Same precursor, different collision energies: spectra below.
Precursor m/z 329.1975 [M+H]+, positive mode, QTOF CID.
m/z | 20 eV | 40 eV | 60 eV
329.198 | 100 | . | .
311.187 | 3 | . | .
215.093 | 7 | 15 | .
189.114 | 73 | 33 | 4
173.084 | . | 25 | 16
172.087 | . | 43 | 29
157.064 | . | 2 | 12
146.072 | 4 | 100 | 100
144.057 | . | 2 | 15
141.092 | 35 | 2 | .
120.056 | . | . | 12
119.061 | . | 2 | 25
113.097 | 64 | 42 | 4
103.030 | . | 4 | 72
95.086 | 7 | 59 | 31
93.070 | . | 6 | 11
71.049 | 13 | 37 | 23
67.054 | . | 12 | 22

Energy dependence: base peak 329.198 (C18H25N4O2+) at low CE -> 146.072 (C8H8N3+) at high CE.
1. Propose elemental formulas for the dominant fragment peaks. 215.093 C11H11N4O+, 189.114 C10H13N4+, 172.087 C10H10N3+, 146.072 C8H8N3+, 144.057 C8H6N3+, 141.092 C8H13O2+, 120.056 C6H6N3+, 119.061 C7H7N2+
2. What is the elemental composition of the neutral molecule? C18H24N4O2
3. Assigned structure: CCC1OCCCC1C(=O)N1CCN(c2ccc(C#N)cn2)CC1
